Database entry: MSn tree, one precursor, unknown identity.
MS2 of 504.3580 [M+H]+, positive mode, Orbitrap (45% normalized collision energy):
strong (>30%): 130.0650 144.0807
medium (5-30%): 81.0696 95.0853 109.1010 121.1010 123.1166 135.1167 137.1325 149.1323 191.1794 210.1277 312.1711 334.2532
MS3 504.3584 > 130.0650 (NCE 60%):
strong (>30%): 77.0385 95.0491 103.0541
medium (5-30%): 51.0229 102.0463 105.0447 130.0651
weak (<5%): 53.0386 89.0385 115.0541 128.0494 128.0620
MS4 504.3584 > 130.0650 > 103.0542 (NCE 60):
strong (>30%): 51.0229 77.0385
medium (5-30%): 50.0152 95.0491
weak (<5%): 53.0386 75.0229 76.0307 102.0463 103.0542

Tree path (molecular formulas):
C32H46N3O2+ -(C23H38N2O2)-> C9H8N+ -(CHN)-> C8H7+
1. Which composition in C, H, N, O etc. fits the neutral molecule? C32H45N3O2
2. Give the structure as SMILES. CC(C)CC1NC(=O)C2CC34CC5C6(C)CCCC(C)(C)C6CCC5(C)N(c5ccccc53)C4N2C1=O
